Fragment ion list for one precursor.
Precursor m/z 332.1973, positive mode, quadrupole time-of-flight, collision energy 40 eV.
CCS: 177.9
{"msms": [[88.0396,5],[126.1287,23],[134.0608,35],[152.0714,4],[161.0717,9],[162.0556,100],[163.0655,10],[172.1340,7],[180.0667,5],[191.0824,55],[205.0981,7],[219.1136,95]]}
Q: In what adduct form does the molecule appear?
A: [M+H]+
Q: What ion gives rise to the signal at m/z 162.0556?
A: C9H8NO2+
Q: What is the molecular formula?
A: C18H25N3O3
Q: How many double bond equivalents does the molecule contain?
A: 8
Q: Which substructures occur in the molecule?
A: amide, lactam, pyridine
Q: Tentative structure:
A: c1c(C(=O)N2CCCNC(=O)C2CC(C)C)ncc2c1CCCO2
